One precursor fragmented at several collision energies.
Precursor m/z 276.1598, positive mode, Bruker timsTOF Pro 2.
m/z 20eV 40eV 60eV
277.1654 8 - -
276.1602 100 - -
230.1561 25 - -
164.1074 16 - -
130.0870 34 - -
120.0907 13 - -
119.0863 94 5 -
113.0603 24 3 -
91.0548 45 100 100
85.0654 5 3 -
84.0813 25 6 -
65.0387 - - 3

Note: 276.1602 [C16H22NO3+] is the top peak at low CE, replaced by 91.0548 [C7H7+] once the energy is high.
Precursor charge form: [M+H]+. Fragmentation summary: 230.1561 C15H20NO+, 164.1074 C10H14NO+, 130.0870 C6H12NO2+, 119.0863 C9H11+, 113.0603 C6H9O2+, 91.0548 C7H7+, 84.0813 C5H10N+. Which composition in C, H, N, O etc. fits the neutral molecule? C16H21NO3. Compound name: 2-(2-benzylpropanamido)-2-cyclopropylpropanoic acid. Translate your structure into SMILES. CC(Cc1ccccc1)C(=O)NC(C)(C(=O)O)C1CC1.
